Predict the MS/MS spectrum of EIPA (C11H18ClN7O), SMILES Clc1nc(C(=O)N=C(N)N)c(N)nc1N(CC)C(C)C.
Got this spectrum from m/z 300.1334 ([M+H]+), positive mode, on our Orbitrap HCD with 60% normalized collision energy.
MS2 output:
> 30 %:
129.021
5–30 %:
100.990; 171.069; 189.054; 199.038; 217.049
≤ 5 %:
102.010; 108.056; 116.001; 130.065; 135.067; 136.075; 143.012; 143.037; 144.032; 171.043; 241.085; 259.096
